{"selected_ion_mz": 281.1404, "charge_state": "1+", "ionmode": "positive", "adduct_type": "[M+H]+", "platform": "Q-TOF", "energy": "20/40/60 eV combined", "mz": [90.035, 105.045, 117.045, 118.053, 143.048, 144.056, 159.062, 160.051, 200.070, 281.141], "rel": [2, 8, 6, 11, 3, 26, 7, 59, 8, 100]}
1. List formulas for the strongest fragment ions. 200.070 C10H8N4O+; 118.053 C7H6N2+; 117.045 C7H5N2+; 105.045 C6H5N2+
2. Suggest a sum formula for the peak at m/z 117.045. C7H5N2+
3. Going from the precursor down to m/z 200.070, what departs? C6H9
4. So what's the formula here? C16H16N4O
5. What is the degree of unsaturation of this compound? 11
6. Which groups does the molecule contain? pyridine
7. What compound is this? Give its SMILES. c1cc(-c2noc(C3CC34CCCC4)n2)c2cc[nH]c2n1
